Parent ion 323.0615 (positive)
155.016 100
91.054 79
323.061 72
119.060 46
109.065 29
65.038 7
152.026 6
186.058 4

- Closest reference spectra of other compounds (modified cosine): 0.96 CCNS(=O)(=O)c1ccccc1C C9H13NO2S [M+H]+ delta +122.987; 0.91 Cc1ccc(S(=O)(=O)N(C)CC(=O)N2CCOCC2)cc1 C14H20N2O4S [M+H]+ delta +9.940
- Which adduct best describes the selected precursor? [M+H]+
- Give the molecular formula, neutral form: C15H15ClN2O2S
- Deduce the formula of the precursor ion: C15H16ClN2O2S+
- Structural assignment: CN=C(NS(=O)(=O)c1ccc(C)cc1)c1ccc(Cl)cc1
- Annotated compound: (E)-4-chloro-N-methyl-N'-tosylbenzimidamide
- Which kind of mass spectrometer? Orbitrap ID-X
- Which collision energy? merged NCE 15/20/30/60
